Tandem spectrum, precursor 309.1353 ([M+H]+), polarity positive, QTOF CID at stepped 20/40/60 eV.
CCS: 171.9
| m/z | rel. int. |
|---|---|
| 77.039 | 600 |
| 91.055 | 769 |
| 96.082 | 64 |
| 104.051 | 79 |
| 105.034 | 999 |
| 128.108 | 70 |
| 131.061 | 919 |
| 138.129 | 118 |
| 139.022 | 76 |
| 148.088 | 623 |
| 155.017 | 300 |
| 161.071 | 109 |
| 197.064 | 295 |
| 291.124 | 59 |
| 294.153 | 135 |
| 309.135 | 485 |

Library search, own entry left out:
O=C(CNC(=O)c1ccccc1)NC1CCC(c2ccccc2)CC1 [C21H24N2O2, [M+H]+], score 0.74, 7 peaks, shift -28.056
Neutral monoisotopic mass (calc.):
308.1273
Possible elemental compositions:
C17H16N4O2 (+2.3 ppm), C16H21ClN2O2 (-3.7 ppm), C13H24O6S (-4.3 ppm), C10H21FN6S2 (+8.8 ppm), C12H14F2N8 (-9.5 ppm); 36 CHNOPSFCl formulas within 10 ppm
Which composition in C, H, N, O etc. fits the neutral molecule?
C17H16N4O2
Formula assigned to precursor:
C17H17N4O2+
Are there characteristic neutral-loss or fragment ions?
105.034 = benzoyl; 77.039 = phenyl
Structural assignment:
O=C(CNC(=O)c1ccccc1)NCc1nc2ccccc2[nH]1
